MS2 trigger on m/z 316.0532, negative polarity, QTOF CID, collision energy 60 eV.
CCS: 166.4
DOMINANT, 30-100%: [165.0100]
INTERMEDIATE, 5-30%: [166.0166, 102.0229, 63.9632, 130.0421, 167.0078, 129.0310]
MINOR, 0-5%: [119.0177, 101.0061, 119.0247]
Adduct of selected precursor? [M-H]-. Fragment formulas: 119.0177 C4H7O2S-, 63.9632 O2S-. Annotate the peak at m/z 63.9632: O2S-. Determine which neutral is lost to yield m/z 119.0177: C8H8ClN3O. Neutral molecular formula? C12H16ClN3O3S. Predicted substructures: methoxy, aniline nitrogen, sulfonamide, benzene ring, pyrazole, aryl chloride. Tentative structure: CCC(CS(=O)(=O)Nc1ccc(Cl)c2cn[nH]c12)OC. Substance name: N-(4-chloro-1H-indazol-7-yl)-2-methoxybutane-1-sulfonamide.
